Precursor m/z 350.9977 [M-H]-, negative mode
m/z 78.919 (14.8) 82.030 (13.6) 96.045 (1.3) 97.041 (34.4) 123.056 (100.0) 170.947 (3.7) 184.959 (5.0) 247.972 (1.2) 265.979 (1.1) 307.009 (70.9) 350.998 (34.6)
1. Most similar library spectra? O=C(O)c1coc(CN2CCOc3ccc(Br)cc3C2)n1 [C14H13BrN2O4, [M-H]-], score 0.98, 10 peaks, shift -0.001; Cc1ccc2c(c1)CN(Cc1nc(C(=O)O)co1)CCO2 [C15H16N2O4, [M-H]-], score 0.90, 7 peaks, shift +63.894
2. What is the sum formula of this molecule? C14H13BrN2O4
3. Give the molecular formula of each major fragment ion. 307.009 C13H12BrN2O2-; 184.959 C7H6BrO-; 170.947 C6H4BrO-; 123.056 C6H7N2O-; 97.041 C4H5N2O-; 82.030 C4H4NO-; 78.919 Br-
4. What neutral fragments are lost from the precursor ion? CO2 (carbon dioxide) to 307.009
5. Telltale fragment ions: 78.919 = bromide
6. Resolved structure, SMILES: O=C(O)c1coc(CN2CCOc3cc(Br)ccc3C2)n1
7. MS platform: Bruker timsTOF Pro 2
8. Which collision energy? stepped 20/40/60 eV
9. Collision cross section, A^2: 180.7
